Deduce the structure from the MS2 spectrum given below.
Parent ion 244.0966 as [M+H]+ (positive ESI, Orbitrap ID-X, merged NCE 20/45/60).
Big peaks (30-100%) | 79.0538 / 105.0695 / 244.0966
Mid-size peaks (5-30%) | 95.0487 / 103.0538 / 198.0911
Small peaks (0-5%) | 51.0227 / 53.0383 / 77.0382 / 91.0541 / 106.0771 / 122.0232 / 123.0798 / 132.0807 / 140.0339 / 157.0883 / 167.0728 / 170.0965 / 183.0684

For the [M+H]+ case the neutral comes to 244.0966 - 1.0073 = 243.0893 Da.
Mass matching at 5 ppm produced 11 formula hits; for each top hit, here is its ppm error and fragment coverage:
C12H15F2NS 0.0 ppm, 79%
C14H13NO3 -0.9 ppm, 99%
C6H15ClFN5O2 -2.1 ppm, 53%
C9H14ClN5O +2.6 ppm, 89%
C8H14N5O2P +3.3 ppm, 94%
Fragment-based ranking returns C14H13NO3; error = -0.9 ppm, RDBE = 9.
Interpreting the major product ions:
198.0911 C13H12NO+, loss of formic acid (or H2O + CO) (CH2O2)
140.0339 C6H6NO3+, loss of C8H8
122.0232 C6H4NO2+, loss of C8H10O
105.0695 C8H9+, loss of C6H5NO3
103.0538 C8H7+, loss of C6H7NO3
77.0382 C6H5+, loss of C8H9NO3; phenyl
Parts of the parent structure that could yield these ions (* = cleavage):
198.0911 *c1ccc(=O)n(-c2ccc(C)c(C)c2)c1
140.0339 *n1cc(C(=O)O)ccc1=O
122.0232 *C(=O)c1ccc(=O)n(*)c1
105.0695 *c1ccc(C)c(C)c1
Assigned: 1-(3,4-dimethylphenyl)-6-oxo-1,6-dihydropyridine-3-carboxylic acid / C14H13NO3 / Cc1ccc(-n2cc(C(=O)O)ccc2=O)cc1C
